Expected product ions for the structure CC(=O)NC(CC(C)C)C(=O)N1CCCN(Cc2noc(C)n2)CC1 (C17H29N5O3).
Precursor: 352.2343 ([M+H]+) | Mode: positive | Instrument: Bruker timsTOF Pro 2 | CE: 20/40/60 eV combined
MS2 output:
peaks <- data.frame(Mz = c(352.2345, 268.2025, 197.1403, 156.1023, 128.1074, 113.1077, 96.0810, 86.0965, 84.0809, 82.0651, 70.0652),
  int = c(709, 109, 874, 50, 198, 999, 34, 562, 59, 52, 72))
CCS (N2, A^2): 184.8
